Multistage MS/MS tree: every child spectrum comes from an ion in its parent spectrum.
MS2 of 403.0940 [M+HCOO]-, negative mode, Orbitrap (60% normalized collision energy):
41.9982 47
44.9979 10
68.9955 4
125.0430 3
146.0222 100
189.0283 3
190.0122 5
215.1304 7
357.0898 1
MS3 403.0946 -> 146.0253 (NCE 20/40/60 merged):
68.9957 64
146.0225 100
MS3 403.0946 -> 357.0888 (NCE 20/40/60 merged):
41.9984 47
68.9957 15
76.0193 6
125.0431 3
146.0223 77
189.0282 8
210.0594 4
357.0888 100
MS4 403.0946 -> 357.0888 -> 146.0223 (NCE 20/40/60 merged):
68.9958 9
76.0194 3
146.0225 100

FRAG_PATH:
C17H18F3N2O4S- -(CH2O2)-> C16H16F3N2O2S- -(C10H13NO2S)-> C6H3F3N-
1. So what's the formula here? C16H17F3N2O2S
2. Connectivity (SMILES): O=C(NCCC(CCO)c1cccs1)c1ccc(C(F)(F)F)nc1
